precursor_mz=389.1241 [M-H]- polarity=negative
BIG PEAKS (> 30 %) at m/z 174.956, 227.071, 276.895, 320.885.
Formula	C20H22O8
Fragments	227.071 C14H11O3-
Neutral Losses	C6H10O5 (an anhydrohexose) to 227.071
Class	Stilbene glycosides
Np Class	Shikimates and Phenylpropanoids / Stilbenoids / Monomeric stilbenes
Groups	phenol; alcohol; glycoside; benzene ring
Name	Resveratrol 3-Glucoside
Smiles	c1cc(C=Cc2cc(O)cc(OC3OC(CO)C(O)C(O)C3O)c2)ccc1O
Reported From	Vitis vinifera, Picea sitchensis, Picea obovata, Picea koraiensis and others
Instrument	Orbitrap ID-X
Collision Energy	NCE 15
